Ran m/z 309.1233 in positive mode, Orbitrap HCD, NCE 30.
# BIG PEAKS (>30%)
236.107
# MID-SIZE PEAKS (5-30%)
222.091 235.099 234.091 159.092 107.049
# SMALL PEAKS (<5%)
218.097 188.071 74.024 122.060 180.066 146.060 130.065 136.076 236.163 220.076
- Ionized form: [M+H]+
- From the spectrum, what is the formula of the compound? C18H16N2O3
- Which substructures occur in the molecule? carboxylic acid, phenol, secondary amine, benzene ring, indole
- Library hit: 1-(4-hydroxyphenyl)-2,3,4,9-tetrahydro-1H-beta-carboline-3-carboxylic acid
- Which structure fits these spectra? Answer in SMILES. O=C(O)C1Cc2c([nH]c3ccccc23)C(c2ccc(O)cc2)N1
